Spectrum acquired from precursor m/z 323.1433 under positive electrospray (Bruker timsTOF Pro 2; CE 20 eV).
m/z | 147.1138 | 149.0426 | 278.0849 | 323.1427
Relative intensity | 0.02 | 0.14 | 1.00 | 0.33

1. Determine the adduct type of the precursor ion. [M+H]+
2. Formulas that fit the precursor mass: C13H23FN2O4S (-0.7 ppm), C16H22N2O3S (+2.8 ppm), C11H20F2N6OS (-8.4 ppm); 45 CHNOPSFCl formulas within 10 ppm
3. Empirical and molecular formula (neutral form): C16H22N2O3S
4. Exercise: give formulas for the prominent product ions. 278.0849 C14H16NO3S+, 149.0426 C9H9S+
5. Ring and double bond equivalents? 7
6. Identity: 2-[1-(3,4-dihydro-1H-2-benzothiopyran-1-yl)-N-[2-(dimethylamino)ethyl]formamido]acetic acid
7. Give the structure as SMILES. CN(C)CCN(CC(=O)O)C(=O)C1SCCc2ccccc21
